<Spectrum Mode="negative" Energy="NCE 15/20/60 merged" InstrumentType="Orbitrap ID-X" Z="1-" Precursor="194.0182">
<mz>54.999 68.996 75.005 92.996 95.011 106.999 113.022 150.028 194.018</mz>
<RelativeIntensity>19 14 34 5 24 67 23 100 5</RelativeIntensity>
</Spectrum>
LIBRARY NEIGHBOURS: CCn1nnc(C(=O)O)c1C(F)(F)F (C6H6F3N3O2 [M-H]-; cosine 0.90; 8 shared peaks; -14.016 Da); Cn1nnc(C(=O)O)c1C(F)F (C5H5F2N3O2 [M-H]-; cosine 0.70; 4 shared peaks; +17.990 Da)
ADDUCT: [M-H]-
CANDIDATE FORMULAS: C5H4F3N3O2 (-0.4 ppm), C10H7ClFN (+1.9 ppm), C6H8F2NO2P (-3.1 ppm), C7H8ClF2NO (-4.0 ppm)
FORMULA: C5H4F3N3O2
FRAGMENTS: 150.028 C4H3F3N3-, 68.996 CF3-
SMILES: c1(C(=O)O)nnn(C)c1C(F)(F)F
